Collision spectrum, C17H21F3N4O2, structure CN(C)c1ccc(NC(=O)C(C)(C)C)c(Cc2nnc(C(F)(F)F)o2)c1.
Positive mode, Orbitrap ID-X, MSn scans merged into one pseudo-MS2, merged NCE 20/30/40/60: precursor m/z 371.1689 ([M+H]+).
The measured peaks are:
| m/z | rel. int. | ion |
|---|---|---|
| 371.1685 | 477 | C17H22F3N4O2+ |
| 353.1579 | 119 | C17H20F3N4O+ |
| 287.1112 | 174 | C12H14F3N4O+ |
| 174.1025 | 100 | C10H12N3+ |
| 160.0869 | 650 |  |
| 159.0916 | 101 | C10H11N2+ |
| 159.0791 | 103 |  |
| 136.0994 | 445 | C8H12N2+ |
| 135.0916 | 150 | C8H11N2+ |
| 132.0682 | 102 | C8H8N2+ |
| 131.0604 | 112 | C8H7N2+ |
| 121.0759 | 344 |  |
| 118.0525 | 268 |  |
| 93.0572 | 135 |  |
| 65.0385 | 177 | C5H5+ |
| 57.0696 | 999 | C4H9+ |
